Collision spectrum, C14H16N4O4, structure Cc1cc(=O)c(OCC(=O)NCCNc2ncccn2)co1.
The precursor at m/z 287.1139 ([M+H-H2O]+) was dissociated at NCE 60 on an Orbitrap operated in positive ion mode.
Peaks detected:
less abundant, 5-30%	56.0492 [C3H6N+] 80.0491 95.0599 134.0584 134.0711 147.0663 [C7H7N4+]
abundant, above 30% of base peak	122.0710 [C6H8N3+] 161.0821 [C8H9N4+]
